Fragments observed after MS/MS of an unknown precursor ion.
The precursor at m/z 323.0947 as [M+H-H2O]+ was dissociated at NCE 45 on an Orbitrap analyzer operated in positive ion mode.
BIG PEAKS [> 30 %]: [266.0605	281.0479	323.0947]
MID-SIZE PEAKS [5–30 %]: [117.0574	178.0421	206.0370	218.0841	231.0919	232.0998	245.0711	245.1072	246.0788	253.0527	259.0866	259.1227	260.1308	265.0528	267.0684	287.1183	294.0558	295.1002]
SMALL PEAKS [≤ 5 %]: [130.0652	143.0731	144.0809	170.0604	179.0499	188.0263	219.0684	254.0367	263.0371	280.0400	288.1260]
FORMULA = C19H17ClN2O2
GROUPS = lactam; alcohol; benzene ring; indole; aryl chloride
SMILES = c1cc(Cl)cc2c1N(CCC)C(=O)C2(O)c1c[nH]c2ccccc12
